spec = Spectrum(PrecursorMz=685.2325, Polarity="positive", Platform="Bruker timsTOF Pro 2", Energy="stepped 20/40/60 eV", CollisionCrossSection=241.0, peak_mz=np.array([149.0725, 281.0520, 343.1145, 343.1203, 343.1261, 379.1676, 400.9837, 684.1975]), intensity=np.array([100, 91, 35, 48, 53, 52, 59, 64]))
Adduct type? [2M+H]+. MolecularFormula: C19H19ClN2O2. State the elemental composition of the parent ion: C38H39Cl2N4O4+. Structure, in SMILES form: CC(CC(=O)Nc1ccc2c(c1)CC(=O)N2)Cc1ccc(Cl)cc1.
